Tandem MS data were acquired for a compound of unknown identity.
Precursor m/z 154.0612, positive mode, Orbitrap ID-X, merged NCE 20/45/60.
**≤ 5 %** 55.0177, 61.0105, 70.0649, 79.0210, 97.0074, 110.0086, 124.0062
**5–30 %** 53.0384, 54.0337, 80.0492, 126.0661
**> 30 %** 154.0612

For [M+H-H2O]+ the neutral molecule weighs 154.0612 + 17.0033 = 171.0645.
Accurate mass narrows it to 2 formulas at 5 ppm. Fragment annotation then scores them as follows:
C6H9N3O3 +0.6 ppm, 78%
The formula C6H9N3O3 best accounts for the observed fragments, at +0.6 ppm and RDBE 4.
Main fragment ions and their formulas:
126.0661 C5H8N3O+, loss of carbon monoxide (CO)
80.0492 C5H6N+, loss of CH2N2O2
55.0177 C3H3O+, loss of C3H5N3O
54.0337 C3H4N+, loss of C3H4N2O2
53.0384 C4H5+, loss of C2H3N3O2
The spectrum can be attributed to (2S)-2-amino-6-diazo-5-oxohexanoic acid, C6H9N3O3, [N-]=[N+]=CC(=O)CCC(N)C(=O)O.
Which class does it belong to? Amino acids, peptides, and analogues
